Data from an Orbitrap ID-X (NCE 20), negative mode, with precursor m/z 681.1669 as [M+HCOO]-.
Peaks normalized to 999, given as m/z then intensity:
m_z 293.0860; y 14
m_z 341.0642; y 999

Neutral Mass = 636.1690
Formula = C29H32O16
Precursor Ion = C30H33O18-
Groups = alcohol; methoxy; glycoside; benzene ring
Smiles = COc1c(OC2OC(COC3OCC(O)(CO)C3O)C(O)C(O)C2O)cc2occ(-c3ccc4c(c3)OCO4)c(=O)c2c1OC
